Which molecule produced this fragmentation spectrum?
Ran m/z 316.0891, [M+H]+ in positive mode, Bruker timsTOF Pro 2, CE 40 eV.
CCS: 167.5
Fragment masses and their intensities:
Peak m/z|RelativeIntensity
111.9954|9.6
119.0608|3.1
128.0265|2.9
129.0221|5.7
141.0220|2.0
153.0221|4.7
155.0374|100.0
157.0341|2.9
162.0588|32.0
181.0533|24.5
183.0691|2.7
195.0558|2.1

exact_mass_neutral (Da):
315.0808
State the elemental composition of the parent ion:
C13H19ClN3O2S+
Base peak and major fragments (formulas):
181.0533 C9H10ClN2+; 162.0588 C6H12NO2S+; 155.0374 C7H8ClN2+; 153.0221 C7H6ClN2+; 129.0221 C5H6ClN2+; 119.0608 C7H7N2+; 111.9954 C5H3ClN+
Deduce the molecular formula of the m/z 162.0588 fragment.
C6H12NO2S+
Neutral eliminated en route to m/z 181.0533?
C4H9NO2S
Which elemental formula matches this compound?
C13H18ClN3O2S
What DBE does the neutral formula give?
6
Functional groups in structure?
tertiary amine; aniline nitrogen; pyridine; piperazine; aryl chloride
Structure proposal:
O=S1(=O)CCC(N2CCN(c3ccc(Cl)cn3)CC2)C1
